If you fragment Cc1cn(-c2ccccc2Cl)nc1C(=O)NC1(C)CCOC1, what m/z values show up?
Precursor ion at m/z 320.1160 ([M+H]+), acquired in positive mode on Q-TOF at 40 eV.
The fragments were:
s, over 30%	219.0328
m, 5 to 30%	155.0611 218.0489
w, up to 5%	138.0112
Ion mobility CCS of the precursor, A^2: 175.9
